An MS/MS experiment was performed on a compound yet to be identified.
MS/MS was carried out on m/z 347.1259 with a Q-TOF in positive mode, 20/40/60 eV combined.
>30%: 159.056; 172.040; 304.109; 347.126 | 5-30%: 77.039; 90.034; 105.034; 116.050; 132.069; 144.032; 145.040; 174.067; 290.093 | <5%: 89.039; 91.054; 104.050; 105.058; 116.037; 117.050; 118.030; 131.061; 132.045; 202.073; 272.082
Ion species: [M+H]+
Chemical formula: C18H14N6O2
Tentative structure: Cn1nnnc1-c1cccc(NC(=O)c2cc(-c3ccccc3)on2)c1
Identify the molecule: N-[3-(1-methyl-1H-1,2,3,4-tetrazol-5-yl)phenyl]-5-phenyl-1,2-oxazole-3-carboxamide
